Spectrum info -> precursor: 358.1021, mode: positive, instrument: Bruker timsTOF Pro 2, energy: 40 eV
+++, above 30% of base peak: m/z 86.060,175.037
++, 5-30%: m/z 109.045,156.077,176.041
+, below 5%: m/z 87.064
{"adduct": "[M+H]+", "formula": "C15H14F3N3O4", "name": "1-[3-(1,2,4-oxadiazol-3-yl)morpholin-4-yl]-2-[3-(trifluoromethoxy)phenyl]ethan-1-one", "smiles": "O=C(Cc1cccc(OC(F)(F)F)c1)N1CCOCC1c1ncon1"}
